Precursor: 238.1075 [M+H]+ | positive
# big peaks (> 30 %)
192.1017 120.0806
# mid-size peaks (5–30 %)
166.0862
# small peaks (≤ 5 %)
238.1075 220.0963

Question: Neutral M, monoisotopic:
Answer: 237.1001
Question: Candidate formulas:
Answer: C12H15NO4 (+0.5 ppm), C10H17F2NOS (+1.4 ppm), C7H16ClN5O2 (+4.1 ppm), C9H16FNO5 (-4.3 ppm), C6H16N5O3P (+4.8 ppm)
Question: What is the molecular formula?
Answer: C12H15NO4
Question: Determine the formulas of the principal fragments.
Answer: 192.1017 C11H14NO2+; 166.0862 C9H12NO2+; 120.0806 C8H10N+
Question: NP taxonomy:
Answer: Amino acids and Peptides; Small peptides
Question: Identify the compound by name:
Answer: N-lactoyl-phenylalanine
Question: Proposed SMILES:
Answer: CC(O)C(=O)NC(Cc1ccccc1)C(=O)O
Question: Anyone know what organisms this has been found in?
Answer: Mus musculus, Homo sapiens and 2 more
Question: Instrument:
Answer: Orbitrap ID-X
Question: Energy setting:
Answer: NCE 15
